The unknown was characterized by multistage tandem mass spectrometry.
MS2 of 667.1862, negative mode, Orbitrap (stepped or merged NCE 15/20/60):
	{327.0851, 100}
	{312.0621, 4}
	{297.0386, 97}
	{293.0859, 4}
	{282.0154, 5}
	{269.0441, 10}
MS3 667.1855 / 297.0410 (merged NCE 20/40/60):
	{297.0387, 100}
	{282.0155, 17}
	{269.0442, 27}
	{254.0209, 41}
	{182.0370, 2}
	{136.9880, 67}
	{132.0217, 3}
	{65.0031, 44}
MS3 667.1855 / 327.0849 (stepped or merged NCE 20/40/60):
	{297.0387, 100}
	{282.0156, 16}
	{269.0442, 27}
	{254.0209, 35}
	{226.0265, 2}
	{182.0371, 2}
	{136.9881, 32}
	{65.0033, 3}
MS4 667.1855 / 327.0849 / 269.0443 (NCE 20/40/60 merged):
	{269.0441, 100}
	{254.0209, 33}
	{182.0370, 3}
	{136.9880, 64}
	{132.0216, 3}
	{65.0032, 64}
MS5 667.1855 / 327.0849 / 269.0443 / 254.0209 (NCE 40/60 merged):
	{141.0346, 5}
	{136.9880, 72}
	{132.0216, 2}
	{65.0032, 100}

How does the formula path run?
C30H35O17-, minus C12H20O11 gives C18H15O6-, minus C3H6O gives C15H9O5-, minus CH3 gives C14H6O5-
Ionization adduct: [M+HCOO]-
Empirical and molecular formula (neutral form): C29H34O15
Classification: Phenylpropanoids and polyketides > Isoflavonoids > Isoflavonoid O-glycosides
Structure, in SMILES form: COc1ccc(-c2coc3c(OC)c(OC)cc(OC4OC(CO)C(O)C(O)C4OC4OCC(O)C(O)C4O)c3c2=O)cc1
